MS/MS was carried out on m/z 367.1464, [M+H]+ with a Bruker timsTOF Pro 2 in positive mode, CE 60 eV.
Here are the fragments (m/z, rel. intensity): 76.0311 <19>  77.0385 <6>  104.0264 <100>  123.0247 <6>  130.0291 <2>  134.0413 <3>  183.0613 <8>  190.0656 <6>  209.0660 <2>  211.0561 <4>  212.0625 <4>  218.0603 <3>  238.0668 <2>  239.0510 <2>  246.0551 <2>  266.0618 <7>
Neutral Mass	366.1380
Diagnostic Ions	77.0385 = phenyl
Formula	C21H19FN2O3
Groups	amide, benzene ring, aryl fluoride
Smiles	c1cccc(-c2cnc(-c3ccccc3C(=O)NC3CCOCC3)o2)c1F
